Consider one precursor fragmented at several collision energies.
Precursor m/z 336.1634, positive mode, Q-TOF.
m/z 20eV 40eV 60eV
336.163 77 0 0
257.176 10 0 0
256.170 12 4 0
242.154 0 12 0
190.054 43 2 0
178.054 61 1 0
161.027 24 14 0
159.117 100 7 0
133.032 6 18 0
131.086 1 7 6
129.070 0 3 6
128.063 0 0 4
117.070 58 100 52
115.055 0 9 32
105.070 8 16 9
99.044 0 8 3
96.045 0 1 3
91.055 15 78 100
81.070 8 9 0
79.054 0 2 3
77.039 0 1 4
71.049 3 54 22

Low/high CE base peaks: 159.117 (C12H15+) / 91.055 (C7H7+).
Question: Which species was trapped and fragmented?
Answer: [M+H]+
Question: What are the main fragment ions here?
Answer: 256.170 C17H22NO+; 242.154 C16H20NO+; 190.054 C7H12NO3S+; 178.054 C6H12NO3S+; 161.027 C6H9O3S+; 159.117 C12H15+; 133.032 C5H9O2S+; 117.070 C9H9+
Question: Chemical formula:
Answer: C18H25NO3S
Question: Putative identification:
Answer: 3-benzyl-1-(1-methanesulfonylcyclobutanecarbonyl)-2-methylpyrrolidine
Question: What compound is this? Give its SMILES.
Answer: CC1C(Cc2ccccc2)CCN1C(=O)C1(S(C)(=O)=O)CCC1
